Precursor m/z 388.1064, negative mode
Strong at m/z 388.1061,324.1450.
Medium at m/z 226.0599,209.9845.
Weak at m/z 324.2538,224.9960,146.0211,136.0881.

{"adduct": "[M-H]-", "neutral_mass": "389.1133", "formula": "C15H18F3N5O2S", "precursor_ion": "C15H17F3N5O2S-", "rdbe": "8", "smiles": "CCN1CCN(S(=O)(=O)c2ccc(C(F)(F)F)nc2)CC1c1ncc[nH]1", "name": "1-ethyl-2-(1H-imidazol-2-yl)-4-{[6-(trifluoromethyl)pyridin-3-yl]sulfonyl}piperazine", "instrument": "Bruker timsTOF Pro 2", "collision_energy": "20 eV", "ccs": "178.1"}
